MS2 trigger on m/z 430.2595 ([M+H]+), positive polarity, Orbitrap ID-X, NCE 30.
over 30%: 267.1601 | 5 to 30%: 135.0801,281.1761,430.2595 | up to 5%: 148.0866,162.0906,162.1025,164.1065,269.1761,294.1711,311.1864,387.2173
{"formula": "C26H31N5O", "smiles": "CCOc1cccc(CN2CCc3nc(N4CCN(c5ccccc5)CC4)ncc3C2)c1", "name": "1-{6-[(3-ETHOXYPHENYL)METHYL]-5H,6H,7H,8H-PYRIDO[4,3-D]PYRIMIDIN-2-YL}-4-PHENYLPIPERAZINE"}
